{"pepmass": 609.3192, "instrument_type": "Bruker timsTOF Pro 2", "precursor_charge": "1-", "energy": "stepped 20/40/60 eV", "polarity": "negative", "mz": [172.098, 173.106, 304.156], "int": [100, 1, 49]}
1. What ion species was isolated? [2M-H]-
2. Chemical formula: C17H23NO4
3. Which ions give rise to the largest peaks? 304.156 C17H22NO4-; 172.098 C8H14NO3-
4. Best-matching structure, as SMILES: c1(CC(=O)N(CCC(=O)O)C2CCOCC2)ccccc1C
